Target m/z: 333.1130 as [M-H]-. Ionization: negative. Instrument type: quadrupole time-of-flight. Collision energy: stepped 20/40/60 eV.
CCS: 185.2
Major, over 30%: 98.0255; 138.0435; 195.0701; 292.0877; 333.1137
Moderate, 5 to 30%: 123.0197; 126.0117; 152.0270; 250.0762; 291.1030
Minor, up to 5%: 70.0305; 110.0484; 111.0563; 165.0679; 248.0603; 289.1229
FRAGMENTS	292.0877 C14H15ClN3O2-, 291.1030 C14H16ClN4O-, 195.0701 C10H12ClN2-, 152.0270 C8H7ClN-, 126.0117 C6H5ClN-, 123.0197 C5H3N2O2-, 111.0563 C5H7N2O-
FORMULA	C16H19ClN4O2
RDBE	9
SMILES	Cc1noc(C)c1NC(=O)N1CCN(c2cccc(Cl)c2)CC1
NAME	4-(3-chlorophenyl)-N-(3,5-dimethyl-1,2-oxazol-4-yl)piperazine-1-carboxamide
